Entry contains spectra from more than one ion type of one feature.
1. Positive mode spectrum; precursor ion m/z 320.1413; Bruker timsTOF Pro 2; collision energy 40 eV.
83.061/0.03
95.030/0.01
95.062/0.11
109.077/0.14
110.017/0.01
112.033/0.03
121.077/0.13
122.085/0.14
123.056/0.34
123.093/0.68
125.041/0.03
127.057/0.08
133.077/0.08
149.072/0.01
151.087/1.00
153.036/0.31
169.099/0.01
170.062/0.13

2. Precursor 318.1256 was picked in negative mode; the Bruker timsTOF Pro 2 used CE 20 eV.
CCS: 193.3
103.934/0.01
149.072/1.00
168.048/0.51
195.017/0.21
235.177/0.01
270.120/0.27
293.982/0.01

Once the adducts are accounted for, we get 319.1340 from 320.1413 as [M+H]+, 319.1329 from 318.1256 as [M-H]-.
{"formula": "C16H18FN3O3", "fragments": "from the [M-H]- precursor, 168.048 C8H7FNO2-, 149.072 C8H9N2O-", "smiles": "COc1cccc(C(=O)NC2(c3nc(C)c[nH]3)CCOC2)c1F"}
